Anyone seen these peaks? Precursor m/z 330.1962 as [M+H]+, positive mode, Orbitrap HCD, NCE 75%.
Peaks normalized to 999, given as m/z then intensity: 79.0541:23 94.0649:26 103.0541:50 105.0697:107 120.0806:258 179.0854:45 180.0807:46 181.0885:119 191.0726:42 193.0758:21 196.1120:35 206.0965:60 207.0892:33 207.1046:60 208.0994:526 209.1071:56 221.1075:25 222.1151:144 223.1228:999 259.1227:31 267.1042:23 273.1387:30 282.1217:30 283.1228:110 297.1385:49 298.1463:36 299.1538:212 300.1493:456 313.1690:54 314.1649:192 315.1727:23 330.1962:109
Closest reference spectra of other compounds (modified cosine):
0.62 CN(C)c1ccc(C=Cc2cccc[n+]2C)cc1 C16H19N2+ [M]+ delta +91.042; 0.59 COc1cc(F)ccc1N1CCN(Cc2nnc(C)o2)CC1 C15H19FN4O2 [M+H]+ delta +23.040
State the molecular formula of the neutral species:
C22H23N3
Best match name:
new fuchsin free base
Inferred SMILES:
CC1=CC(=C(c2ccc(N)c(C)c2)c2ccc(N)c(C)c2)C=CC1=N
